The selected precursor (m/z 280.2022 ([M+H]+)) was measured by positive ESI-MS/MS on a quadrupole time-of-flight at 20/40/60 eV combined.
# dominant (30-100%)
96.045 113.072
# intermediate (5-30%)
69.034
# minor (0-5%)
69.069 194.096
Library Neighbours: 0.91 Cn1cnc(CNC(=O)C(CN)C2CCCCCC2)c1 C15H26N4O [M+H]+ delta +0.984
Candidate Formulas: C15H25N3O2 (+0.9 ppm), C12H26FN3O3 (-3.2 ppm), C8H22FN9O (+6.4 ppm); 8 CHNOPSFCl formulas within 10 ppm
Formula: C15H25N3O2
Fragments: 113.072 C5H9N2O+, 96.045 C5H6NO+, 69.034 C4H5O+
Rdbe: 5
Smiles: Cc1ocnc1CNC(=O)NC1CCCCC1C(C)C
